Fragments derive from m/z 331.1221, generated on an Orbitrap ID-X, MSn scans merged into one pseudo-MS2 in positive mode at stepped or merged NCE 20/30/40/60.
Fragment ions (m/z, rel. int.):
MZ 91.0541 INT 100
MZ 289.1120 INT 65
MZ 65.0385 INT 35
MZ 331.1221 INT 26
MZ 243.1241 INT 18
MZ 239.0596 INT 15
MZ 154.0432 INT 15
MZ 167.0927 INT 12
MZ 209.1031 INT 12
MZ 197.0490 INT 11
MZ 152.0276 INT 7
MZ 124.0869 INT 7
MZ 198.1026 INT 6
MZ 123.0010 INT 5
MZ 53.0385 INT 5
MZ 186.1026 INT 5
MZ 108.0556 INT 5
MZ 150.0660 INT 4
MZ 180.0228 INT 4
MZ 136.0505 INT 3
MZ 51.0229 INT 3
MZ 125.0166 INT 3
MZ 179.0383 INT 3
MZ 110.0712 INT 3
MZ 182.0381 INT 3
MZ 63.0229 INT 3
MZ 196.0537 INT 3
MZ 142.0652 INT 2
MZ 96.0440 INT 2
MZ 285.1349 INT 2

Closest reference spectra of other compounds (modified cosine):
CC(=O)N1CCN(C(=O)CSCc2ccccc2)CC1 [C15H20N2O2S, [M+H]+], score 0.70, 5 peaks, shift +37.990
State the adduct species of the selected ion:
[M+H]+
Empirical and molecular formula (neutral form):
C16H18N4O2S
State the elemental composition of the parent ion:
C16H19N4O2S+
Groups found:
amide; thioether; benzene ring; pyrazole
Molecular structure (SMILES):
CC(=O)Nc1c2c(nn1CC(=O)NCc1ccccc1)CSC2
